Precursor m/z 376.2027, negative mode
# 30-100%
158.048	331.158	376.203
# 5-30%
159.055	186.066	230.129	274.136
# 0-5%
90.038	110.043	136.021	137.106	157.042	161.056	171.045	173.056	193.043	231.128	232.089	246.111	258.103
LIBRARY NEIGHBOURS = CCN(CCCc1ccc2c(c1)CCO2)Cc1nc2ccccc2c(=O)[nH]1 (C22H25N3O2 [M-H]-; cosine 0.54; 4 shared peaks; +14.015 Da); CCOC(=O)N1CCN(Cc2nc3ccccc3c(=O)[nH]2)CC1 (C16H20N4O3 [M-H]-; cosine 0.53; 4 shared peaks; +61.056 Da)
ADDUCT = [M-H]-
CANDIDATE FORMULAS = C13H25F2N9O2 (+0.1 ppm), C23H27N3O2 (-0.9 ppm), C18H27F4N3O (+2.5 ppm), C15H32ClN7S (-7.6 ppm), C10H29F2N9O2S (-8.8 ppm); 42 CHNOPSFCl formulas within 10 ppm
FORMULA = C23H27N3O2
FRAGMENTS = 274.136 C18H16N3-, 230.129 C13H16N3O-, 186.066 C10H8N3O-, 158.048 C9H6N2O-, 157.042 C9H5N2O-
RDBE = 12
SMILES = CCC(C)N(CCc1ccc2c(c1)CCO2)Cc1nc2ccccc2c(=O)[nH]1
INSTRUMENT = Bruker timsTOF Pro 2
COLLISION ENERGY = stepped 20/40/60 eV
CCS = 192.7
